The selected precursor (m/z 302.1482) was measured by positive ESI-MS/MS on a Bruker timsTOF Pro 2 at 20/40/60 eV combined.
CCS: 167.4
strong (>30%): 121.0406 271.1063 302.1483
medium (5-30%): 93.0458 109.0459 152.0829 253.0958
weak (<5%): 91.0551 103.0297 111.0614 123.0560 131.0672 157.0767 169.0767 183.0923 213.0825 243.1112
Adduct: [M+H]+
Neutral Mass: 301.1402
Precursor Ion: C14H19F3N3O+
Fragments: 271.1063 C13H14F3N2O+; 253.0958 C13H12F3N2+; 152.0829 C7H10N3O+; 121.0406 C6H5N2O+
Neutral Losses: CH5N (methylamine) to 271.1063
Formula: C14H18F3N3O
Rdbe: 6
Groups: amide, pyridine, trifluoromethyl
Smiles: CNC(=O)c1cccnc1NC1CCC(C(F)(F)F)CC1
